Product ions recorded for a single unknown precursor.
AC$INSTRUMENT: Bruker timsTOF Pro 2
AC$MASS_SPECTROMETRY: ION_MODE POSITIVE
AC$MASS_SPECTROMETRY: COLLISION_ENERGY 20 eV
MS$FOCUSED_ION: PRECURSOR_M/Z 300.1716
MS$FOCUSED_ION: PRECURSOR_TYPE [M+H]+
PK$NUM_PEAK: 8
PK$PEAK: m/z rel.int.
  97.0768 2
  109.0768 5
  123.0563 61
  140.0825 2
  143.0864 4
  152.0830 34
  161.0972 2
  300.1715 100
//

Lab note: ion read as [M+H]+, so M = 300.1716 - 1.0073 = 299.1643 Da.
Within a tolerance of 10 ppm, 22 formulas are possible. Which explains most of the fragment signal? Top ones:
C14H22FN3O3 -0.7 ppm, 96%
C17H21N3O2 +3.2 ppm, 100%
C14H25N3O2S -8.1 ppm, 96%
C10H18FN9O +8.3 ppm, 100%
Candidate C17H21N3O2 preferred (+3.2 ppm, RDBE 9); candidates such as C10H18FN9O achieve the same coverage only with more heteroatom kinds.
Sub-formulas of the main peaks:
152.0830 C7H10N3O+, loss of C10H12O
143.0864 C11H11+, loss of C6H11N3O2
123.0563 C6H7N2O+, loss of C11H15NO
Product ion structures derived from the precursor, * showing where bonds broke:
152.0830 *CNC(=O)c1cc(C)nn1C
123.0563 *C(=O)c1cc(C)nn1C
Solution: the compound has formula C17H21N3O2 and SMILES Cc1cc(C(=O)NCC2CCOC2c2ccccc2)n(C)n1.
